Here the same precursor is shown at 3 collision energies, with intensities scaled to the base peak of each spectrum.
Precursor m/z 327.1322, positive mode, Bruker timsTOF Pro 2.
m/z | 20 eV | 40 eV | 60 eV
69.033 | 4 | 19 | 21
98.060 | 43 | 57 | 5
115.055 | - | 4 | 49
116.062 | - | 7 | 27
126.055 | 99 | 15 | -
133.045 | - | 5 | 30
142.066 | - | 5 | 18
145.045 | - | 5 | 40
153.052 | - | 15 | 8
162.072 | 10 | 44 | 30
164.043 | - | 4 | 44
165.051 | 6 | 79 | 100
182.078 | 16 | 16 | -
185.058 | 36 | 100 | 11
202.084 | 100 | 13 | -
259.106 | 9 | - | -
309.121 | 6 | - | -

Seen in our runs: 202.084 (C10H11F3N+) tops the low-energy scan, 165.051 (C10H7F2+) tops the high-energy scan.
In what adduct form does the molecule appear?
[M+H]+
Predicted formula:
C16H17F3N2O2
Putative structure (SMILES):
FC(F)(F)c1ccccc1C1CC1NC(=O)CNC(=O)C1CC1
